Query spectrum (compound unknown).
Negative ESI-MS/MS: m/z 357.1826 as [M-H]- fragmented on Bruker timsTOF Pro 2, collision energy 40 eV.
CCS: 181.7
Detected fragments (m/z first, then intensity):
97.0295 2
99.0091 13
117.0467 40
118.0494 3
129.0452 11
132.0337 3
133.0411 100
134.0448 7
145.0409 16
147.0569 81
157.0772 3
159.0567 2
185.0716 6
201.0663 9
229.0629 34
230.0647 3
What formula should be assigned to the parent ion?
C20H25N2O4-
MS2 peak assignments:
147.0569 C8H7N2O-; 133.0411 C7H5N2O-; 117.0467 C7H5N2-
What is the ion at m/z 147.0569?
C8H7N2O-
Neutral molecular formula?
C20H26N2O4
Compute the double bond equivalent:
9
Groups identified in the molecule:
ester, amide, lactam, benzene ring, long alkyl chain
Deduced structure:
O=C1CN(C(=O)CCC(=O)OC2CCCCCCC2)c2ccccc2N1
Proper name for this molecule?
cyclooctyl 4-oxo-4-(3-oxo-1,2,3,4-tetrahydroquinoxalin-1-yl)butanoate
